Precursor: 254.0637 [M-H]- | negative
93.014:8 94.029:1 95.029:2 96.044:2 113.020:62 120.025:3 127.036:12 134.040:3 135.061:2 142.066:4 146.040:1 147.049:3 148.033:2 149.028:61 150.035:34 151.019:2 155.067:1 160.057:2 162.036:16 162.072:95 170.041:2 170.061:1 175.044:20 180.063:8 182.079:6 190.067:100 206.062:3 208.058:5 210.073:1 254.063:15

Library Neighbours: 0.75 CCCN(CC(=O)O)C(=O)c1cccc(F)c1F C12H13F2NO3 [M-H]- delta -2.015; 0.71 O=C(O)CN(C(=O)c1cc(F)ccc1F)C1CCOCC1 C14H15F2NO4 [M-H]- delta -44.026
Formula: C12H11F2NO3
Smiles: O=C(O)CN(C(=O)c1cc(F)ccc1F)C1CC1
Name: 2-[N-cyclopropyl-1-(2,5-difluorophenyl)formamido]acetic acid
Instrument: Bruker timsTOF Pro 2
Collision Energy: 20 eV
Ccs: 154.2
